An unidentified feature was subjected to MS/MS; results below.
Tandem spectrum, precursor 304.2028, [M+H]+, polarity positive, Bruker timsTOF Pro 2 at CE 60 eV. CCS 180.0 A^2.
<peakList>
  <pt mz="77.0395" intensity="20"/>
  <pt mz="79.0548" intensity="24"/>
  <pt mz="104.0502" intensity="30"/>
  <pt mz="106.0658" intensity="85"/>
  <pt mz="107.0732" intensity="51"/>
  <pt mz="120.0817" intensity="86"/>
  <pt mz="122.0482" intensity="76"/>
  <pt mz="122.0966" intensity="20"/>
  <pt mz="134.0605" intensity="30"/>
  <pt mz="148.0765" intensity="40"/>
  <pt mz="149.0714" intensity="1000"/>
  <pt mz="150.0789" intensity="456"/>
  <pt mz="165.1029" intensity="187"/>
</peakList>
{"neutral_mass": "303.1947", "formula": "C17H25N3O2", "groups": "amide; pyridine", "smiles": "c1cc(C(=O)NC2(CC(N)=O)CCCCC2)cnc1C(C)C"}
